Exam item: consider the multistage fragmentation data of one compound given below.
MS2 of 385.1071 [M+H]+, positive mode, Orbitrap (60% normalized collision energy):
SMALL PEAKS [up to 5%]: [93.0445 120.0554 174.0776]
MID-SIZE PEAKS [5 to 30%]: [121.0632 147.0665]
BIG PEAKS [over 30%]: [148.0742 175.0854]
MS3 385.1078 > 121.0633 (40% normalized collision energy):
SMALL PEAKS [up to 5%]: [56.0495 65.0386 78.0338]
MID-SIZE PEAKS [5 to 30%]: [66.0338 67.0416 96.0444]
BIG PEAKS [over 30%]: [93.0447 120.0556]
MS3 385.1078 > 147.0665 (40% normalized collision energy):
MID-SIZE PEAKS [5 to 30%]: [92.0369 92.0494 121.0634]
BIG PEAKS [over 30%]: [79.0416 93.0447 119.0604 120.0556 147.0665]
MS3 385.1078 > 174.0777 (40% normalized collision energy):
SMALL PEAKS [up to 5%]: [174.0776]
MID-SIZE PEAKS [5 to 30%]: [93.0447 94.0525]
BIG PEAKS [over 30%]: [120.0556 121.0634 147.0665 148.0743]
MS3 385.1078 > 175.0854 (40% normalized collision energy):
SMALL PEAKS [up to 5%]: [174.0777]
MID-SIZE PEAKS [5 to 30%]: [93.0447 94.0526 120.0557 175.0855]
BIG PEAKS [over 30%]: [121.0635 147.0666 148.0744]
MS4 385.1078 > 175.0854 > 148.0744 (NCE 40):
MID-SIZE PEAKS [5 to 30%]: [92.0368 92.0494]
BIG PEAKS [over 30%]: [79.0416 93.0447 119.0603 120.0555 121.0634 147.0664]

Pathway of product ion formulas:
C17H17N6O3S+ -(C10H10N2O3S)-> C7H7N4+
C17H17N6O3S+ -(C9H9NO3S)-> C8H8N5+
C17H17N6O3S+ -(C9H8NO3S)-> C8H9N5+ -(CHN)-> C7H8N4+
1. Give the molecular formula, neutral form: C17H16N6O3S
2. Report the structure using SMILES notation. Cn1cnnc1-c1cncc(NS(=O)(=O)c2ccc3c(c2)CCC(=O)N3)c1
